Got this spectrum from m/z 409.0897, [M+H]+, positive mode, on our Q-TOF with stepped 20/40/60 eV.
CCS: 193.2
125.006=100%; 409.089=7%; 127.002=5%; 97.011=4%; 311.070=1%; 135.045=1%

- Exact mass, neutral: 408.0814
- Candidate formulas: C18H20N2O5S2 (+2.6 ppm), C18H12F4N4O3 (-5.2 ppm), C12H17ClN6O8 (+6.8 ppm), C19H17FO9 (-7.9 ppm); 239 CHNOPSFCl formulas within 10 ppm
- Which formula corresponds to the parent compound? C18H20N2O5S2
- Calculate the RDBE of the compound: 10
- What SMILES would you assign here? c1(C(=O)N2CCN(S(=O)(=O)c3ccc4c(c3)OCCO4)CC2)sccc1C
